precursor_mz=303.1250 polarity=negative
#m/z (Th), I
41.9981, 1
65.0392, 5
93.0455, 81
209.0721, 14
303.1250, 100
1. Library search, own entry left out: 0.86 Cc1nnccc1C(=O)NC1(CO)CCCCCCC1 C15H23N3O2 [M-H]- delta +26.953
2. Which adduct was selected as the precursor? [M-H]-
3. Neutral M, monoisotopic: 304.1324
4. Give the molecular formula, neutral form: C18H16N4O
5. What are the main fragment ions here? 209.0721 C13H9N2O-, 93.0455 C5H5N2-
6. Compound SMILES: N(C(=O)c1ccnnc1C)c1ccc(Cc2ccncc2)cc1
7. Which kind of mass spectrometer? Orbitrap ID-X
8. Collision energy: merged NCE 20/45/60
